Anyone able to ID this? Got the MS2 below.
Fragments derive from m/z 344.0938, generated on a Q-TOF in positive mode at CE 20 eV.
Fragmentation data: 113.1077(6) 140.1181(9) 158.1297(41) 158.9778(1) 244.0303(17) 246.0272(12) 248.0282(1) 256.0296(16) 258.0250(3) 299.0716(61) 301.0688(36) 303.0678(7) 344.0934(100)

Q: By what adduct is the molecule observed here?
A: [M+H]+
Q: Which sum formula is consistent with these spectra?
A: C15H19Cl2N3O2
Q: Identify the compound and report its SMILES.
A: NC(=O)CN1CCCN(C(=O)Cc2ccc(Cl)c(Cl)c2)CC1
